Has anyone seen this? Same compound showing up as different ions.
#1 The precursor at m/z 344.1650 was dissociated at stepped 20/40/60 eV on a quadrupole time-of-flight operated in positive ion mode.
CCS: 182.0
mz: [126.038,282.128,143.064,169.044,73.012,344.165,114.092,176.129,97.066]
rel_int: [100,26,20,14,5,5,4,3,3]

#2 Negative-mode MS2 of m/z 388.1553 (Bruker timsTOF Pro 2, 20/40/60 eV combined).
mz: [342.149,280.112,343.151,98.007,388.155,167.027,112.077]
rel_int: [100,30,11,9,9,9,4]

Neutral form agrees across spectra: 343.1577 from 344.1650 as [M+H]+, 343.1571 from 388.1553 as [M+HCOO]-.
{"formula": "C15H25N3O4S", "fragments": "from the [M+H]+ precursor, 282.128 C13H20N3O2S+; 169.044 C7H9N2OS+; 143.064 C6H11N2S+; 126.038 C6H8NS+; 114.092 C6H12NO+", "smiles": "Cc1cnc(C(C)NC(=O)NCC2(OCCO)CCOCC2)s1"}
